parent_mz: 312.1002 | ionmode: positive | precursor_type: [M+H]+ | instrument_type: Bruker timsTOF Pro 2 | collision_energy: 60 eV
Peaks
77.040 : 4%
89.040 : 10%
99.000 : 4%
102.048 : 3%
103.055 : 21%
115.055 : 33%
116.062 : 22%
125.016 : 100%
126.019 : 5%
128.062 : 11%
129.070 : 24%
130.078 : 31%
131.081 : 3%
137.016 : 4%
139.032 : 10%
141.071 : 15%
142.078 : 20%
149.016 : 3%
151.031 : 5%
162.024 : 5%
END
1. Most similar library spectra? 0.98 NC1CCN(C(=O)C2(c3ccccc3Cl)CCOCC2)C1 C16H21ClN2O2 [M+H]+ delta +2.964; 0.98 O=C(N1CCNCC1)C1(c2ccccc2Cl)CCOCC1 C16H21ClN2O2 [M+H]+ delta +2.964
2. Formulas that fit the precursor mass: C15H18ClNO4 (+1.6 ppm), C10H18ClF4NO3 (+5.8 ppm), C13H15ClFN5O (-6.4 ppm); 50 CHNOPSFCl formulas within 10 ppm
3. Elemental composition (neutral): C15H18ClNO4
4. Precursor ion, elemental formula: C15H19ClNO4+
5. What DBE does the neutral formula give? 7
6. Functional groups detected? carboxylic acid; amide; benzene ring; aryl chloride
7. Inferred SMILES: CC(NC(=O)C1(c2ccccc2Cl)CCOCC1)C(=O)O
